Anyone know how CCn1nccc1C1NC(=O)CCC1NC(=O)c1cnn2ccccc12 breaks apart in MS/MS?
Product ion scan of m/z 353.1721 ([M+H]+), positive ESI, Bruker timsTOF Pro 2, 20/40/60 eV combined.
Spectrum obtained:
> 30 %: [145.040]
5–30 %: [117.045, 191.130]
≤ 5 %: [90.034, 122.072, 353.173]
Ion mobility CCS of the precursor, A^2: 188.6
